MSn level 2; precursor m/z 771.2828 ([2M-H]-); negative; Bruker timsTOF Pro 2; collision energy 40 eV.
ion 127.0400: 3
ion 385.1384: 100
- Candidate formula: C18H21F3N2O4
- Structure, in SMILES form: CC(CC(=O)O)CC(=O)N1CCN(C(=O)c2ccc(C(F)(F)F)cc2)CC1
